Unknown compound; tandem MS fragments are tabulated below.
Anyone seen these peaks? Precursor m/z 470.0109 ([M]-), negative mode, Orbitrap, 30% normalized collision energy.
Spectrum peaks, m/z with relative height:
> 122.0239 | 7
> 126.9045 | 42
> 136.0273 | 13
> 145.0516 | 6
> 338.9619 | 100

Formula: C19H13IN5O2+
Name: Iodonitrotetrazolium
Smiles: O=[N+]([O-])c1ccc(-[n+]2nc(-c3ccccc3)nn2-c2ccc(I)cc2)cc1
